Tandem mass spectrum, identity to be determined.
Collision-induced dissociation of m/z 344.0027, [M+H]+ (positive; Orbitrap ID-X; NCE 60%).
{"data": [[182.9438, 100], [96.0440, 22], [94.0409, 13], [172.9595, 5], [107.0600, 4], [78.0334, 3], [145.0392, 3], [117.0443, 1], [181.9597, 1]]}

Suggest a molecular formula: C15H10BrN3O2. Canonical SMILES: c1(Br)ccccc1C(=O)Nc1cc(-c2ccccn2)no1. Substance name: 2-BROMO-N-[3-(PYRIDIN-2-YL)-1,2-OXAZOL-5-YL]BENZAMIDE.
